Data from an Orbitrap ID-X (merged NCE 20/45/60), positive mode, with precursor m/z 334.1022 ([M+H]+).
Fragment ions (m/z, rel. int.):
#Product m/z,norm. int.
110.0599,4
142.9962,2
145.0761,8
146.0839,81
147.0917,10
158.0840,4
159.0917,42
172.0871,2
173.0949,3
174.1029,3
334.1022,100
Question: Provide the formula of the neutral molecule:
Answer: C16H16FN3O2S
Question: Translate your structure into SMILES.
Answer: Cc1ccn2cc(CCNS(=O)(=O)c3ccc(F)cc3)nc2c1
